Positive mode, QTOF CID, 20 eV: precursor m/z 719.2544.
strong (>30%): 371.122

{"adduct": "[2M+Na]+", "formula": "C17H20N2O6", "precursor_ion": "C34H40N4NaO12+", "fragments": "371.122 C17H20N2NaO6+"}
